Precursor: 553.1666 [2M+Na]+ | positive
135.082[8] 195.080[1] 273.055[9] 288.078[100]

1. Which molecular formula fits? C12H15N3O2S
2. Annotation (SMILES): C(c1cc(C)ccc1OC)n1cnnc1S(C)=O
3. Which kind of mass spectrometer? Bruker timsTOF Pro 2
4. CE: 40 eV
5. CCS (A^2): 226.5
